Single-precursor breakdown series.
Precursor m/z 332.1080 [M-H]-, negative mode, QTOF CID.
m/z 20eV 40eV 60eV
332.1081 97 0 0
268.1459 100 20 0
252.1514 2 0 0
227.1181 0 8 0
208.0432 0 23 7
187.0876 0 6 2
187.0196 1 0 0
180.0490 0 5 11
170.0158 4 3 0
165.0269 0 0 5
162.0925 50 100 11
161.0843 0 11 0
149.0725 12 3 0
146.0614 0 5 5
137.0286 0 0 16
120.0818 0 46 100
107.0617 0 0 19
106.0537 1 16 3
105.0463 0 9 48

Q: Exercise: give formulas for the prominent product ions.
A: 208.0432 C10H10NO2S-; 180.0490 C9H10NOS-; 162.0925 C10H12NO-; 161.0843 C10H11NO-; 120.0818 C8H10N-; 107.0617 C6H7N2-; 106.0537 C6H6N2-; 105.0463 C6H5N2-
Q: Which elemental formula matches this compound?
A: C16H19N3O3S
Q: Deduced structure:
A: CC(=O)Nc1cc(C)c(S(=O)(=O)Nc2ccc(C)cn2)c(C)c1
